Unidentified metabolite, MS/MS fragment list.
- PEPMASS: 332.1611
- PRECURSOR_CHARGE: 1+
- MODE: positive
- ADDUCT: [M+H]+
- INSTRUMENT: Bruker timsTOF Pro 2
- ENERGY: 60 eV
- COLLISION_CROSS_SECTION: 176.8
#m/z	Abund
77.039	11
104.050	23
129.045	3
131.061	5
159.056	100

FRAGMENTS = 159.056 C9H7N2O+, 131.061 C8H7N2+, 104.050 C7H6N+, 77.039 C6H5+
DIAGNOSTIC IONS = 77.039 = phenyl
FORMULA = C17H21N3O4
RDBE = 9
NAME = 3-[1-(1-methyl-1H-indazol-3-yl)-N-[(oxolan-2-yl)methyl]formamido]propanoic acid
SMILES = Cn1nc(C(=O)N(CCC(=O)O)CC2CCCO2)c2ccccc21
